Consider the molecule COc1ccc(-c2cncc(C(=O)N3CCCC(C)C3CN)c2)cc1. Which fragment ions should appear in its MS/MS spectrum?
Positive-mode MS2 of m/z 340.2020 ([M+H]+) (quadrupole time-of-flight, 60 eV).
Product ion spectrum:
WEAK [<5%]: 214.077	153.058	129.071
MEDIUM [5-30%]: 158.062	157.066	154.066	152.050	142.042	140.050	128.061	127.055	114.048
STRONG [>30%]: 184.077	169.053	141.058
Collision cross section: 195.8
